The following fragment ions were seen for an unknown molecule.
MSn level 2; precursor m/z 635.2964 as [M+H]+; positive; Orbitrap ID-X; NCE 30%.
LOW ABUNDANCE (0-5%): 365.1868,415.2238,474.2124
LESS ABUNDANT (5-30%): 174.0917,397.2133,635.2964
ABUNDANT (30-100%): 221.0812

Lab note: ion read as [M+H]+, so M = 635.2964 - 1.0073 = 634.2891 Da.
For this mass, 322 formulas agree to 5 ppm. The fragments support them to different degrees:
C26H44FN6O9P 0.0 ppm, 100%
C31H38F4N6O4 +0.1 ppm, 100%
C35H42N2O9 +0.1 ppm, 100%
C30H39N10O4P -0.3 ppm, 100%
Rather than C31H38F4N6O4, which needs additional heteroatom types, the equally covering C35H42N2O9 is selected (+0.1 ppm, RDBE 16).
My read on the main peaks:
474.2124 C25H32NO8+, loss of C10H11NO
415.2238 C23H31N2O5+, loss of C12H12O4
397.2133 C23H29N2O4+, loss of C12H14O5
365.1868 C22H25N2O3+, loss of C13H18O6
221.0812 C12H13O4+, loss of C23H30N2O5
174.0917 C11H12NO+, loss of C24H31NO8
Spectrum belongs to rescinnamine (C35H42N2O9); structure given as COC(=O)C1C2CC3c4[nH]c5cc(OC)ccc5c4CCN3CC2CC(OC(=O)C=Cc2cc(OC)c(OC)c(OC)c2)C1OC.
What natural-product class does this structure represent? Alkaloids / Tryptophan alkaloids / Yohimbine-like alkaloids
